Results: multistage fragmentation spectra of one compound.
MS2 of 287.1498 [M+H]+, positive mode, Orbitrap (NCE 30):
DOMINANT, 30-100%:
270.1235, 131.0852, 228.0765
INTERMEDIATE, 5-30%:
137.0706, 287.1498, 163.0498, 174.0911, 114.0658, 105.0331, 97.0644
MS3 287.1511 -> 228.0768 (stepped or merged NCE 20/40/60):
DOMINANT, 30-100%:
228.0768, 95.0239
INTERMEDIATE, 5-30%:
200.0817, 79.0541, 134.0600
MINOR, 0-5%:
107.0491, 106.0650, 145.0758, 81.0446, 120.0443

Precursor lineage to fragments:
C15H19N4O2+ -(C3H9N)-> C12H10N3O2+
- Determine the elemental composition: C15H18N4O2
- Which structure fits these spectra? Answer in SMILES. Cc1ccc(C(N)=O)cc1NC(=O)c1cnn(C(C)C)c1
